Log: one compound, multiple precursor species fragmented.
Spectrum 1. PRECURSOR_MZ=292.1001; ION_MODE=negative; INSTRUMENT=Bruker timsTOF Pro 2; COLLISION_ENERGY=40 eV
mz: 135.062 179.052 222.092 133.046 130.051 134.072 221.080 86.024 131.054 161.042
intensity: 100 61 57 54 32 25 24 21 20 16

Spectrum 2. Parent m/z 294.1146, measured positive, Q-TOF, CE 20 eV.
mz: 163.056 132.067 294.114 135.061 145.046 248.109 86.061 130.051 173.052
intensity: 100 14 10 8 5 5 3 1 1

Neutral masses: 293.1074 from 292.1001 as [M-H]-, 293.1073 from 294.1146 as [M+H]+.
Q: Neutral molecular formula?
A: C15H16FNO4
Q: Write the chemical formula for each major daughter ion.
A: from the [M+H]+ precursor, 248.109 C14H15FNO2+, 163.056 C10H8FO+, 145.046 C10H6F+, 135.061 C9H8F+, 132.067 C5H10NO3+
Q: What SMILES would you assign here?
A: O=C(O)C1CN(C(=O)C2CC2c2ccc(F)cc2)CCO1
